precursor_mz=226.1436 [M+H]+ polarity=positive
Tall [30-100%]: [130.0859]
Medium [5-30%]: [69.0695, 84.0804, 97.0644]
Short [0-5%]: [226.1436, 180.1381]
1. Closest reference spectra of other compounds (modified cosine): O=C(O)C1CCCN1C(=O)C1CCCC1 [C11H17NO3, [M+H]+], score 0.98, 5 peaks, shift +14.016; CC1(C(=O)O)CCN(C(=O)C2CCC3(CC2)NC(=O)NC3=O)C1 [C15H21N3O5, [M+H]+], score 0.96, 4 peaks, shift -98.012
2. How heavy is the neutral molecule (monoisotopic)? 225.1365
3. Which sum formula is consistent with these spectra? C12H19NO3
4. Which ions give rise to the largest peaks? 130.0859 C6H12NO2+; 97.0644 C6H9O+; 84.0804 C5H10N+; 69.0695 C5H9+
5. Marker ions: 84.0804 = tetrahydropyridinium (piperidine type)
6. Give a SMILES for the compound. C1CCCC(C(=O)O)N1C(=O)C1CCCC1
7. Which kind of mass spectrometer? Orbitrap ID-X
8. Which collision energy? NCE 20%
